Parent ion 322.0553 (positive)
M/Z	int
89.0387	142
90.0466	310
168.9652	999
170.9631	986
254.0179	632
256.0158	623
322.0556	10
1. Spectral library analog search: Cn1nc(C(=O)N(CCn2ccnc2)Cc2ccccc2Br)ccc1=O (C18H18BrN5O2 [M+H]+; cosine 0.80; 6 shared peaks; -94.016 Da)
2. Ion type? [M+H]+
3. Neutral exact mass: 321.0477
4. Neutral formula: C14H16BrN3O
5. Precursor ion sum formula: C14H17BrN3O+
6. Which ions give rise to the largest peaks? 254.0179 C11H13BrNO+; 168.9652 C7H6Br+; 90.0466 C7H6+; 89.0387 C7H5+
7. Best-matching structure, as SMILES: C(CN(Cc1ccccc1Br)C(C)=O)n1ccnc1
8. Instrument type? Bruker timsTOF Pro 2
9. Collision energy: stepped 20/40/60 eV
10. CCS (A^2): 160.2
